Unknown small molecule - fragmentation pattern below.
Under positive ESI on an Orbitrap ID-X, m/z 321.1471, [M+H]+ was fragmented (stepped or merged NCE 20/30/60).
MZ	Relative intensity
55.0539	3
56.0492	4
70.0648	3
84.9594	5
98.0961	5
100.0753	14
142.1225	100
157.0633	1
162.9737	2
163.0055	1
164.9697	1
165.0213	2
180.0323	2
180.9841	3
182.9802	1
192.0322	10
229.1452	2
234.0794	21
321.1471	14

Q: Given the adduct [M+H]+, what is the neutral mass? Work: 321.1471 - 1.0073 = 320.1398 Da.
Formula: C16H21ClN4O, -1.8 ppm, RDBE 8 (one of 23 candidates at 5 ppm).
Which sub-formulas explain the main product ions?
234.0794 C12H13ClN3+, loss of morpholine (C4H9NO)
192.0322 C9H7ClN3+, loss of C7H15NO
142.1225 C8H16NO+, loss of C8H6ClN3
100.0753 C5H10NO+, loss of C11H12ClN3; methylene-morpholinium
98.0961 C6H12N+, loss of C10H10ClN3O
56.0492 C3H6N+, loss of C13H16ClN3O
Top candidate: 7-chloro-N-(4-morpholin-4-ylbutyl)quinazolin-4-amine, C16H21ClN4O, SMILES Clc1ccc2c(NCCCCN3CCOCC3)ncnc2c1
